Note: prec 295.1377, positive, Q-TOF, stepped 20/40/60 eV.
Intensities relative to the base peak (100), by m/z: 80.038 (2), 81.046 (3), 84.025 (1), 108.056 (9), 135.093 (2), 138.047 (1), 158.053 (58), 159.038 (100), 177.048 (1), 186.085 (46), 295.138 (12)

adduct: [M+H]+
formula: C14H16F2N4O
smiles: c1ccc(C)c(N(CC)C(=O)c2cc(C(F)F)n(C)n2)n1
